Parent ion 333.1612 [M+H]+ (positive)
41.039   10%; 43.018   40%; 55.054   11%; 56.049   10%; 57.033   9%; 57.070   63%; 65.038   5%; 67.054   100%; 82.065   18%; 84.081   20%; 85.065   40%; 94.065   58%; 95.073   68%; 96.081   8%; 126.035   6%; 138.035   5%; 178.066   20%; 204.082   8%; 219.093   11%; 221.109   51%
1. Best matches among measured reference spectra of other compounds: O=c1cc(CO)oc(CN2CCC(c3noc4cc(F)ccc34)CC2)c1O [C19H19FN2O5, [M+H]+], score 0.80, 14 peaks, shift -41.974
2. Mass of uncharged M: 332.1536
3. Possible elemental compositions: C18H21FN2O3 (+0.9 ppm), C13H24F4N2OS (-1.9 ppm), C15H25ClF4O (+2.8 ppm), C13H25ClN6S (-3.2 ppm), C8H22F2N8O2S (-4.6 ppm); 26 CHNOPSFCl formulas within 5 ppm
4. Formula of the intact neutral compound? C18H21FN2O3
5. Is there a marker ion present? 84.081 = tetrahydropyridinium (piperidine type), 57.070 = butyl cation
6. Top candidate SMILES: O=C(C1CCCOC1)N1CCC(c2noc3cc(F)ccc23)CC1
7. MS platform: Orbitrap ID-X
8. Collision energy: NCE 60
